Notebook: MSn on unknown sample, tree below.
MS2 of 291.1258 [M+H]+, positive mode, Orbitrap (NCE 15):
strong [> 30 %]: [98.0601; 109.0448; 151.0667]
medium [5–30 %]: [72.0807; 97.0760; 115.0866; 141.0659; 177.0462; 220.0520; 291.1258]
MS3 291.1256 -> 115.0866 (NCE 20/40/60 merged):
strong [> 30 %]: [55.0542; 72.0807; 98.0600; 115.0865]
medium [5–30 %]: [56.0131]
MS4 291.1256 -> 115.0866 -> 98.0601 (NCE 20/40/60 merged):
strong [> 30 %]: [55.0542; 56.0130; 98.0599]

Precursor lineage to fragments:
C14H16FN4O2+ -(C9H5FN2O)-> C5H11N2O+ -(H3N)-> C5H8NO+
{"formula": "C14H15FN4O2", "smiles": "O=C(Nc1nc(Cc2ccc(F)cc2)no1)N1CCCC1"}
